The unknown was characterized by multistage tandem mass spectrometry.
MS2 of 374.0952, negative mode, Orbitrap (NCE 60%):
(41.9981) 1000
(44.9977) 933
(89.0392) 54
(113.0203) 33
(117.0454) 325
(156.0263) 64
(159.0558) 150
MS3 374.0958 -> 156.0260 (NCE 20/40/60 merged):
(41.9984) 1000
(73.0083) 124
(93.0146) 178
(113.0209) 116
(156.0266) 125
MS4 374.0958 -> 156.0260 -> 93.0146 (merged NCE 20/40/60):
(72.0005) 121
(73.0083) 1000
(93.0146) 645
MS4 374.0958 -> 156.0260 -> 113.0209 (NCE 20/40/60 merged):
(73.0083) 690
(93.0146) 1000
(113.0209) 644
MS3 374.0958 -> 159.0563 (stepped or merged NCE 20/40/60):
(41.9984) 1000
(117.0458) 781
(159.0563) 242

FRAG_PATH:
C18H14F2N3O4- -(C9H7F2NO3)-> C9H7N2O-
ADDUCT: [M+HCOO]-
FORMULA: C17H13F2N3O2
SMILES: O=C(NCCc1nnc(-c2ccccc2)o1)c1ccc(F)c(F)c1
